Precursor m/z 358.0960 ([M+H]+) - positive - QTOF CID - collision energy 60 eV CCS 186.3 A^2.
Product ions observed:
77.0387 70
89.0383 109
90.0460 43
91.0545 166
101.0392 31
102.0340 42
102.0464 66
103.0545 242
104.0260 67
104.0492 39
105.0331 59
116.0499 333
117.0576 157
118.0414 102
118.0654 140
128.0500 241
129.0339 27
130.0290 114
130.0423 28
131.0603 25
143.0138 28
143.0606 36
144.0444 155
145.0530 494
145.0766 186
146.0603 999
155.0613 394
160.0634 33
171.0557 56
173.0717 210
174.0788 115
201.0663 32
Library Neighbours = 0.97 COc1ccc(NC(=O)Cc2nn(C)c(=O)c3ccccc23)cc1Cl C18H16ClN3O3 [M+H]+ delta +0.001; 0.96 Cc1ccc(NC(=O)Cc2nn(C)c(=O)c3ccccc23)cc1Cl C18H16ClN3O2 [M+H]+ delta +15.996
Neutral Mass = 357.0880
Formula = C18H16ClN3O3
Fragments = 173.0717 C10H9N2O+; 146.0603 C9H8NO+; 116.0499 C8H6N+
Diagnostic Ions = 77.0387 = phenyl
Groups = amide, methoxy, benzene ring, aryl chloride
Smiles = COc1cc(NC(=O)Cc2nn(C)c(=O)c3ccccc23)ccc1Cl
